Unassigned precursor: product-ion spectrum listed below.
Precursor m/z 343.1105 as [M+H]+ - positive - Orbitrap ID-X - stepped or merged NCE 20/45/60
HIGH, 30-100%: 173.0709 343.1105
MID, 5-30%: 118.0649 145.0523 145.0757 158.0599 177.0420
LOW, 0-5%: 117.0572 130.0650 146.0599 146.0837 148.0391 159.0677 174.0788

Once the [M+H]+ adduct is accounted for, M = 343.1105 - 1.0073 = 342.1032 Da.
There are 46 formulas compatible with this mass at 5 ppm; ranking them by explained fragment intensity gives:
C10H14N8O6 -1.2 ppm, 100%
C15H16F2N2O5 +1.4 ppm, 100%
C18H18N2O3S -1.7 ppm, 100%
C11H15FN8O2S +2.8 ppm, 100%
C11H18N8OS2 -3.7 ppm, 99%
Fragment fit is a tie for C18H18N2O3S and C10H14N8O6. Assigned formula C18H18N2O3S (-1.7 ppm, RDBE 11).
Observed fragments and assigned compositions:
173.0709 C10H9N2O+, loss of C8H10O2S
158.0599 C10H8NO+, loss of C8H11NO2S
145.0757 C9H9N2+, loss of C9H10O3S
145.0523 C9H7NO+, loss of C9H12NO2S
118.0649 C8H8N+, loss of C10H11NO3S
Fragment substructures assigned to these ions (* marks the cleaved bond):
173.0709 *NCc1ccc(-c2ccco2)nc1
158.0599 *Cc1ccc(-c2ccco2)nc1
145.0523 *c1ccc(-c2ccco2)nc1
We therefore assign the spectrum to Cc1ccc(C)c(S(=O)(=O)NCc2ccc(-c3ccco3)nc2)c1, a compound of formula C18H18N2O3S.
